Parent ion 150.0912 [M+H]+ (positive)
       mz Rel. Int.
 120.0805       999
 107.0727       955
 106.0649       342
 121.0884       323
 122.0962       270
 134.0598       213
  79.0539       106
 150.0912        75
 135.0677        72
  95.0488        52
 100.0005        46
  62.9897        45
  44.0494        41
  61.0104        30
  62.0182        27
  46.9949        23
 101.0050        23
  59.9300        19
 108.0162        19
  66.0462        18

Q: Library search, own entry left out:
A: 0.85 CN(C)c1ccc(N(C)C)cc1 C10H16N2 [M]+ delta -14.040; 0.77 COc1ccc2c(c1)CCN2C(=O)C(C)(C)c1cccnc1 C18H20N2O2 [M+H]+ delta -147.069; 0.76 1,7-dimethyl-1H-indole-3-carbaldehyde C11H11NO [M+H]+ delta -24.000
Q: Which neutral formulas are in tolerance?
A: C9H11NO (-0.9 ppm)
Q: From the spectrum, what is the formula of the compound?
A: C9H11NO
Q: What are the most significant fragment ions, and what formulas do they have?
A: 120.0805 C8H10N+, 107.0727 C7H9N+, 106.0649 C7H8N+
Q: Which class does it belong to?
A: Benzoyl derivatives
Q: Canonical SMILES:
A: CN(C)c1ccc(C=O)cc1
Q: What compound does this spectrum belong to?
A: 4-(DIMETHYLAMINO)BENZALDEHYDE
Q: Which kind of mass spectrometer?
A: Orbitrap ID-X
Q: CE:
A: NCE 45
